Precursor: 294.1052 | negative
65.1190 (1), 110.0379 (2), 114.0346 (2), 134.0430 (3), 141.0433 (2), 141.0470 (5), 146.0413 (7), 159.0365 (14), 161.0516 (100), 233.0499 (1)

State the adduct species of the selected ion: [M-H]-
What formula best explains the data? C17H14FN3O
What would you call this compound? 3-{[(8-fluoroquinolin-4-yl)amino]methyl}benzamide
Write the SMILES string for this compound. NC(=O)c1cccc(CNc2ccnc3c(F)cccc23)c1
Which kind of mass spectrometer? Bruker timsTOF Pro 2
Which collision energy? 60 eV
Collision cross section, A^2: 168.9
